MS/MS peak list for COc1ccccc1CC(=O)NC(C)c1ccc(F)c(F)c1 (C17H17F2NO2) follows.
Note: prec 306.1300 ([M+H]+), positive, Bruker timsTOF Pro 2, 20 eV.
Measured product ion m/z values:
dominant (>30%)	121.065 [C8H9O+] 141.052 [C8H7F2+]
intermediate (5-30%)	149.060 [C9H9O2+] 166.087 [C9H12NO2+] 306.130 [C17H18F2NO2+]
minor (<5%)	91.055 [C7H7+] 138.072
Collision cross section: 170.5
